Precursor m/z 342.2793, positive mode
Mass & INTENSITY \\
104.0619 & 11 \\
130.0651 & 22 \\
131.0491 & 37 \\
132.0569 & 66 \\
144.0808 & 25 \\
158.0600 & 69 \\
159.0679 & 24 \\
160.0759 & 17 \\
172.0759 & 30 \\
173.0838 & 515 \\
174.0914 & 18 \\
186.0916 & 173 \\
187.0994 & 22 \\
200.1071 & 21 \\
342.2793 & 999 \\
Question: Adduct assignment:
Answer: [M+H]+
Question: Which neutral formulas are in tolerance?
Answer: C23H35NO (+0.5 ppm), C13H33F2N7O (+1.6 ppm), C20H36FNO2 (-2.9 ppm), C18H35F4N (+4.3 ppm), C16H32FN7 (+5.0 ppm)
Question: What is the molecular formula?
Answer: C23H35NO
Question: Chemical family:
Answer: Organoheterocyclic compounds > Quinolines and derivatives > Quinolones and derivatives
Question: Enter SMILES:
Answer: CCCCCCCCCCCCCc1cc(=O)c2ccccc2n1C
Question: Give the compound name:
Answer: Dihydroevocarpine
Question: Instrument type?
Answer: Orbitrap ID-X
Question: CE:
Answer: merged NCE 20/60/75
